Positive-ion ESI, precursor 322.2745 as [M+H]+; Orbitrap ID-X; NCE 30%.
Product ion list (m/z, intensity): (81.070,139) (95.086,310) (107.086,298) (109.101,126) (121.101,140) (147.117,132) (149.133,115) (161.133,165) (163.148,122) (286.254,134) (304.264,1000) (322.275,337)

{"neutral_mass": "321.2668", "fragments": "304.264 C20H34NO+, 107.086 C8H11+, 95.086 C7H11+", "formula": "C20H35NO2", "rdbe": "4", "groups": "alcohol; primary amine", "smiles": "C1C(O)CCC(C)(C2CCC3(C)C(=C)CCC3C2CN)C1CO", "name": "rosiptor"}
